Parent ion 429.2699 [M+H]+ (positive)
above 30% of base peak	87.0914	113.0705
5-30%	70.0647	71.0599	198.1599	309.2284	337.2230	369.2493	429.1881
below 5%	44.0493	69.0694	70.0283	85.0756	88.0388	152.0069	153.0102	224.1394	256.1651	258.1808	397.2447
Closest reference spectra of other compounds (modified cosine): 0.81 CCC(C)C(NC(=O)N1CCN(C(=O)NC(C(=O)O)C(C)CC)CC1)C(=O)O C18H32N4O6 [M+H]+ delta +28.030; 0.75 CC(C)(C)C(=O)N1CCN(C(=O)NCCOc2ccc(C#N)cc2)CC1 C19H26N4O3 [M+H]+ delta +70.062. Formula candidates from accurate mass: C14H37N8O5P (+0.4 ppm), C21H43ClFO3P (+0.9 ppm), C20H36N4O6 (-2.0 ppm), C19H42FN2O3PS (-2.7 ppm); 35 CHNOPSFCl formulas within 5 ppm. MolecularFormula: C20H36N4O6. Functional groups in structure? ester, methoxy, urea, piperazine. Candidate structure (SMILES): C(=O)(OC)C(NC(=O)N1CCN(C(=O)NC(C(=O)OC)C(C)CC)CC1)C(C)CC. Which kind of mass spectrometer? Orbitrap ID-X. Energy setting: stepped or merged NCE 15/20/30/60.
